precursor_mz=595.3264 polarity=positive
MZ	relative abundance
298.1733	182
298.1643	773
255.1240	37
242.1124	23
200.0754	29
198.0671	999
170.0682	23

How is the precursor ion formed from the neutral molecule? [2M+H]+
Monoisotopic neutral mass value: 297.1590
Which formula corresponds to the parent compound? C16H19N5O
Annotated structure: CC1CNCCN1C(=O)c1cccc(Nc2cnccn2)c1
Instrument: Bruker timsTOF Pro 2
Energy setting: 40 eV
Collision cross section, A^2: 243.5
